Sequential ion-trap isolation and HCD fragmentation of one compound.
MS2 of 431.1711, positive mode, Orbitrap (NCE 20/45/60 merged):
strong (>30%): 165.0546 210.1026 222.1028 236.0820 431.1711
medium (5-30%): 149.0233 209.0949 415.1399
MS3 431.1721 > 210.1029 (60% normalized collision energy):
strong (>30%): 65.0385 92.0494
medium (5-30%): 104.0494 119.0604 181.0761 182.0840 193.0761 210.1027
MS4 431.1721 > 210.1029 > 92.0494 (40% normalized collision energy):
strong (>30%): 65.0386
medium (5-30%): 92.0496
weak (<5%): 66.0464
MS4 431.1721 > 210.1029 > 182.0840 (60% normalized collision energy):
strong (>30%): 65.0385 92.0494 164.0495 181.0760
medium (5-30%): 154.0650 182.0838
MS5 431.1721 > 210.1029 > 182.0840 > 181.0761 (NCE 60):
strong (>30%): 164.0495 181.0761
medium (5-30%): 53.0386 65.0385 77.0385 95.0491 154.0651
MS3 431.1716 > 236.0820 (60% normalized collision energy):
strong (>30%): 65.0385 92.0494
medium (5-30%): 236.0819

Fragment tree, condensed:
C24H23N4O4+ -(C11H11NO4)-> C13H12N3+ -(C7H6N2)-> C6H6N+
C24H23N4O4+ -(C11H11NO4)-> C13H12N3+ -(CH2N)-> C12H10N2+ -(H)-> C12H9N2+
C24H23N4O4+ -(C10H13NO3)-> C14H10N3O+
ADDUCT	[M+H]+
FORMULA	C24H22N4O4
SMILES	COc1ccc(C(=O)NCC(=O)Nc2ccc(-n3cnc4ccccc43)cc2)cc1OC
